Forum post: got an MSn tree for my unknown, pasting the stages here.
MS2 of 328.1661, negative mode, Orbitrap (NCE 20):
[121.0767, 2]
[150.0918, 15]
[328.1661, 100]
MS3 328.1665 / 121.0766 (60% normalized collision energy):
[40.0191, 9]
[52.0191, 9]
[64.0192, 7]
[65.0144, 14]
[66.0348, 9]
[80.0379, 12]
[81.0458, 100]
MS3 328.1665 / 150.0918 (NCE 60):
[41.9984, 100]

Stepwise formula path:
C18H22N3O3-, minus C11H13NO3 gives C7H9N2-
C18H22N3O3-, minus C9H10N2O2 gives C9H12NO-
ADDUCT: [M-H]-
FORMULA: C18H23N3O3
SMILES: Cn1cncc1C1CN(C(=O)C2CC3C=CC2CC3)CC1C(=O)O
